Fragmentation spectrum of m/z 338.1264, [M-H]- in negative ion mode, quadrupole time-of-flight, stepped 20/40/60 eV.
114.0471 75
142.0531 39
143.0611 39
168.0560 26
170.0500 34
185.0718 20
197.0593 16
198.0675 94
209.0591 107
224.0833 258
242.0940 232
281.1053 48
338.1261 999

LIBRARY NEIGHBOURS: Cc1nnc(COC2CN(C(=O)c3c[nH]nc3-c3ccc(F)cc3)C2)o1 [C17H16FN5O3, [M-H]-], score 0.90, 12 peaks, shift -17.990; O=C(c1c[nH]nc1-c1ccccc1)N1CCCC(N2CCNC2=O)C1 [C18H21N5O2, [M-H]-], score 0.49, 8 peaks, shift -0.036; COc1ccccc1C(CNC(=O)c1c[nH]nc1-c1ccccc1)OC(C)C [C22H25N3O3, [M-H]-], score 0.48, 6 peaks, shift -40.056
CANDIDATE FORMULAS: C17H17N5O3 (+1.6 ppm), C17H25NO2S2 (+3.0 ppm), C8H20F3N5O6 (-8.5 ppm); 48 CHNOPSFCl formulas within 10 ppm
FORMULA: C17H17N5O3
PRECURSOR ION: C17H16N5O3-
SMILES: Cc1nnc(COC2CN(C(=O)c3c[nH]nc3-c3ccccc3)C2)o1
